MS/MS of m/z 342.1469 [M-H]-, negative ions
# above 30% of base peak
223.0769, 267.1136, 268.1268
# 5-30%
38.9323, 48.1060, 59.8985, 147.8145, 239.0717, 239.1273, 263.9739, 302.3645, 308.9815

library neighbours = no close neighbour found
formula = C18H21N3O4
precursor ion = C18H20N3O4-
smiles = COC(=O)NC1(C(=O)Nc2cccc(-c3ncc(C)o3)c2)CCCC1
instrument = Bruker timsTOF Pro 2
collision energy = 40 eV
ccs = 209.8
